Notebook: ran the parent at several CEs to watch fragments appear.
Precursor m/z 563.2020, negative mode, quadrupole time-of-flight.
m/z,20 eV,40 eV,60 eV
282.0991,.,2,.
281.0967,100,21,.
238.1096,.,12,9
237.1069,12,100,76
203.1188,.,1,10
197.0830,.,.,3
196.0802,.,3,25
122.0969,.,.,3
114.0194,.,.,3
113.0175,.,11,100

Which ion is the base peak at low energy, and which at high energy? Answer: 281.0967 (C13H17N2O3S-) and 113.0175 (C4H5N2S-), respectively.
- Give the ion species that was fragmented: [2M-H]-
- Fragmentation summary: 281.0967 C13H17N2O3S-, 237.1069 C12H17N2OS-, 113.0175 C4H5N2S-
- Top-ranked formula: C13H18N2O3S
- State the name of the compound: 2-{[(2,2,3,3-tetramethylcyclopropyl)formamido]methyl}-1,3-thiazole-4-carboxylic acid
- Structure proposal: CC1(C)C(C(=O)NCc2nc(C(=O)O)cs2)C1(C)C
